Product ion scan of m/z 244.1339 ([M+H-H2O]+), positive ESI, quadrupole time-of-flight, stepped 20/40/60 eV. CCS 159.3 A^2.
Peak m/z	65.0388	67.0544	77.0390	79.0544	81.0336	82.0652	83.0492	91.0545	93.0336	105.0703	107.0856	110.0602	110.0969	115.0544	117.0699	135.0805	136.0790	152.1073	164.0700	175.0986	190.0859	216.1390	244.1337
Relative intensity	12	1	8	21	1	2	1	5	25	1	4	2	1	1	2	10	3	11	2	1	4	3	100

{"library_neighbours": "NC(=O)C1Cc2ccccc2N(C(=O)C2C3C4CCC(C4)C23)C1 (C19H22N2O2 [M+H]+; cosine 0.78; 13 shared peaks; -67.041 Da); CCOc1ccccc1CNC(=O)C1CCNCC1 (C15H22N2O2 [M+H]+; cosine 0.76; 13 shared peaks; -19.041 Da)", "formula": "C15H19NO3", "smiles": "O=C(NC1CC2(C(=O)O)CC12)C1C2C3CCC(C3)C12"}
